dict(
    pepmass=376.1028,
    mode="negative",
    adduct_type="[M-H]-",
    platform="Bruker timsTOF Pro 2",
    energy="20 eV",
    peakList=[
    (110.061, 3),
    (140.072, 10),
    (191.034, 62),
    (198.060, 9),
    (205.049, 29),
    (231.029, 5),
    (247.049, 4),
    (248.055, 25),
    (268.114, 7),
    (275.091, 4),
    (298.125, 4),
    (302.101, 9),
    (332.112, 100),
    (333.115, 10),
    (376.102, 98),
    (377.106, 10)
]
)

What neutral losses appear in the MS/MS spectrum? CO2 (carbon dioxide) to 332.112. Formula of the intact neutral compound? C19H20FNO4S. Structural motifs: carboxylic acid; amide; benzene ring; thiophene; aryl fluoride. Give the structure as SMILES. Cc1sc(C(=O)N(CC(=O)O)C2CCOCC2)cc1-c1ccc(F)cc1.
